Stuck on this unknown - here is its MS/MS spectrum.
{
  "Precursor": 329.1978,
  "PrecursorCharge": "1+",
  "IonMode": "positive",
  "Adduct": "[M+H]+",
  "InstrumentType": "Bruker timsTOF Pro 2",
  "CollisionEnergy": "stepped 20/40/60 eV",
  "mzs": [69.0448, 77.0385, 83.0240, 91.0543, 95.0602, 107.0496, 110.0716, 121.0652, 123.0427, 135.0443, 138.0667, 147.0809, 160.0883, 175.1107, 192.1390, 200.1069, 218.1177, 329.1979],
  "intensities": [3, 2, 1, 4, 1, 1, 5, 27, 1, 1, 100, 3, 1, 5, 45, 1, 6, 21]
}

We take [M+H]+, so the intact neutral weighs 329.1978 - 1.0073 = 328.1905 Da.
29 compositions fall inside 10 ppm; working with C18H24N4O2 (+1.8 ppm; RDBE 9).
Top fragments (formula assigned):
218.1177 C13H16NO2+, loss of C5H9N3
192.1390 C12H18NO+, loss of C6H7N3O
175.1107 C12H15O+, loss of C6H10N4O
138.0667 C6H8N3O+, loss of C12H17NO
121.0652 C8H9O+, loss of C10H16N4O; methoxybenzyl
110.0716 C5H8N3+, loss of C13H17NO2
91.0543 C7H7+, loss of C11H18N4O2; benzyl/tropylium
ID: COc1ccc(CC2CCCN2C(=O)Nc2cc(C)nn2C)cc1  FORMULA: C18H24N4O2
Any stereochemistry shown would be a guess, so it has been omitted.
